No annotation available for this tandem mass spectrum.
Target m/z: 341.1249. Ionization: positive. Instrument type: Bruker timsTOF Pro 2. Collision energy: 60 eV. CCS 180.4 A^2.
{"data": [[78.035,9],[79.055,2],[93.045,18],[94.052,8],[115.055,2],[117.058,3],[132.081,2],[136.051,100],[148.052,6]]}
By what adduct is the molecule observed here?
[M+H]+
Formula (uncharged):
C17H16N4O4
Please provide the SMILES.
O=C(O)Cc1cccc(NC(=O)CCn2nc3ccccn3c2=O)c1
